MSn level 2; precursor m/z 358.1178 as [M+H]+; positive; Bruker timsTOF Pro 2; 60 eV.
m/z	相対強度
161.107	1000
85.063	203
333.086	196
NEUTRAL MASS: 357.1100
CANDIDATE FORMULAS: C16H15F4N3O2 (+1.4 ppm), C14H15N9OS (-4.2 ppm), C11H22ClFN5O3P (-7.7 ppm), C16H15N5O5 (+9.0 ppm); 92 CHNOPSFCl formulas within 10 ppm
FORMULA: C16H15F4N3O2
SMILES: CC(=O)NC1CCC(C(F)(F)F)N(C(=O)c2ccc(F)c(C#N)c2)C1
